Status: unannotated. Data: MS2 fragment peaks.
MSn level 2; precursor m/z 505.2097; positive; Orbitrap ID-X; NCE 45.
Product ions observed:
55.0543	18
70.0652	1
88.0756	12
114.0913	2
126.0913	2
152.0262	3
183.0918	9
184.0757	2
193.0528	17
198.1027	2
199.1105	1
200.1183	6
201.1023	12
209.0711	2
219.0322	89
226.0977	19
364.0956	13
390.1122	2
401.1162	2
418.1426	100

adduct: [M+H]+
neutral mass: 504.2041
formula: C27H29ClN6O2
groups: amide; tertiary amine; aniline nitrogen; nitrile; benzene ring; piperidine; morpholine
smiles: Cc1c(C(=O)Nc2ccc(N3CCC(N4CCOCC4)CC3)c(C#N)c2)cnn1-c1ccc(Cl)cc1
